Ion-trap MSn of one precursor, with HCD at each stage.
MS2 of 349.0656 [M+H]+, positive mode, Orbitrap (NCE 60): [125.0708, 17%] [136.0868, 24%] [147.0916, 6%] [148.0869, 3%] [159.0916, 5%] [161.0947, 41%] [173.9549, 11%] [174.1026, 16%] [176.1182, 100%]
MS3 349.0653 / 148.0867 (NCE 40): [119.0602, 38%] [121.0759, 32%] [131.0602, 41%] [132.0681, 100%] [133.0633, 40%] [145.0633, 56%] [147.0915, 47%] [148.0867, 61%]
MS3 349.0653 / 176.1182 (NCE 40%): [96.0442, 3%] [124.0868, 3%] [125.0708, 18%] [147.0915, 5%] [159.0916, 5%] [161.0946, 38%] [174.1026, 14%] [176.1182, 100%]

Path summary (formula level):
C15H18BrN4O+, minus C7H8BrNO gives C8H10N3+
C15H18BrN4O+, minus C5H4BrNO gives C10H14N3+
1. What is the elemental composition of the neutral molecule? C15H17BrN4O
2. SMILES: CCc1cnc(N2CCC(Oc3ccncc3Br)C2)nc1
